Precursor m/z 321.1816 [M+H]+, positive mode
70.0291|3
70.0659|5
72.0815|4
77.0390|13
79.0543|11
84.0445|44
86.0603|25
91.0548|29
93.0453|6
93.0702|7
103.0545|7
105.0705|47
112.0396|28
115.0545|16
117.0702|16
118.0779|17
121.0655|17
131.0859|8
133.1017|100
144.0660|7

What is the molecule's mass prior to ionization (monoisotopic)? 320.1736. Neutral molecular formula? C17H24N2O4. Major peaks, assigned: 133.1017 C10H13+, 105.0705 C8H9+, 84.0445 C4H6NO+. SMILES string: COC(=O)C1CN(C(=O)NCc2c(C)cc(C)cc2C)CCO1. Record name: methyl 4-{[(2,4,6-trimethylphenyl)methyl]carbamoyl}morpholine-2-carboxylate. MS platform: Bruker timsTOF Pro 2. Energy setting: 60 eV. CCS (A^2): 175.2.
